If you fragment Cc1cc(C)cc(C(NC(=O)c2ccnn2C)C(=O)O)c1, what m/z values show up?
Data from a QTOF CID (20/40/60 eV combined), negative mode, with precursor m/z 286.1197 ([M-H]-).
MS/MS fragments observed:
81.0455:29 132.0816:22 160.0770:6 242.1302:100
Ion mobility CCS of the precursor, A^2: 260.7
